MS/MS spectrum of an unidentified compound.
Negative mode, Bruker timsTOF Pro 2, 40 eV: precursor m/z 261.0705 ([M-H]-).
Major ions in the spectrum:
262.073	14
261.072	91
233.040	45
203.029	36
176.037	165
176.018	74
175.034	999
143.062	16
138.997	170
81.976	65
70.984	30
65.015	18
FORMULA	C13H14N2O2S
SMILES	CCOCC(=O)Nc1cc(-c2ccccc2)ns1
